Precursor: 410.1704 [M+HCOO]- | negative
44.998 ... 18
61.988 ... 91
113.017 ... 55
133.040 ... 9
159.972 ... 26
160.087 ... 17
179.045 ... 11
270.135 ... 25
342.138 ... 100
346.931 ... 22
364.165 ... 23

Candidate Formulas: C9H23F4N9S (-3.1 ppm), C13H24F5N3O3 (-4.3 ppm), C21H23N3O3 (-4.8 ppm); 27 CHNOPSFCl formulas within 5 ppm
Formula: C21H23N3O3
Fragments: 364.165 C21H22N3O3-, 160.087 C9H10N3-, 133.040 C7H5N2O-
Groups: amide, benzene ring, furan, pyrazole
Smiles: O=C(NCCn1cc(-c2ccoc2)cn1)C1(c2ccccc2)CCOCC1
Instrument: Orbitrap ID-X
Collision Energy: merged NCE 15/20/60
